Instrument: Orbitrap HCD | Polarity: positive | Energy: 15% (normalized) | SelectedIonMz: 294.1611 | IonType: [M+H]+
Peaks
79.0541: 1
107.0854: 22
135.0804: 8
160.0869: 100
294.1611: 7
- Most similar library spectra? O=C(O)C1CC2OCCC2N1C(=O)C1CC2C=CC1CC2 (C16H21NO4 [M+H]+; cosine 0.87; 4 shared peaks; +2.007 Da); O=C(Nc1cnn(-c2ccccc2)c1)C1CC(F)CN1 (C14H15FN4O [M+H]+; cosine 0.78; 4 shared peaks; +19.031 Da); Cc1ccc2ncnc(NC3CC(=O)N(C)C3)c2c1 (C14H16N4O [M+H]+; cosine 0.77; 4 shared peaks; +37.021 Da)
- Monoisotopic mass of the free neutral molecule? 293.1528
- Which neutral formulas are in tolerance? C16H24NO2P (-2.2 ppm), C8H20FN9S (-2.8 ppm), C17H24ClNO (-2.8 ppm), C18H19N3O (+3.4 ppm); 9 CHNOPSFCl formulas within 5 ppm
- Anyone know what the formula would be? C18H19N3O
- Annotate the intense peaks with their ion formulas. 160.0869 C9H10N3+, 135.0804 C9H11O+, 107.0854 C8H11+
- Deduced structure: O=C(Nc1[nH]ncc1-c1ccccc1)C1CC2C=CC1CC2
